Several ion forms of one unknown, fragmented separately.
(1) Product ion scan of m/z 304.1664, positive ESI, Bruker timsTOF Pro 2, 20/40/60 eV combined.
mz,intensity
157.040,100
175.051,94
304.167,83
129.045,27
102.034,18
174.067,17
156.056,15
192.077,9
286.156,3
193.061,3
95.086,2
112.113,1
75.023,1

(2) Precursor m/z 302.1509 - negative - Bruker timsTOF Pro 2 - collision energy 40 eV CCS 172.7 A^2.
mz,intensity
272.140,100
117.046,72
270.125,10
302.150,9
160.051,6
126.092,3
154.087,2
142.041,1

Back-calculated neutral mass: 303.1591 from 304.1664 as [M+H]+; 303.1582 from 302.1509 as [M-H]-.
- Write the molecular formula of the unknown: C16H21N3O3
- Product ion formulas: from the [M+H]+ precursor, 175.051 C9H7N2O2+; 174.067 C9H8N3O+; 157.040 C9H5N2O+; 129.045 C8H5N2+; 102.034 C7H4N+
- Assigned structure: O=C(NC1CCC(CO)CC1)c1cccc2[nH]c(CO)nc12
- What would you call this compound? 2-(hydroxymethyl)-N-[(1s,4s)-4-(hydroxymethyl)cyclohexyl]-1H-1,3-benzodiazole-4-carboxamide
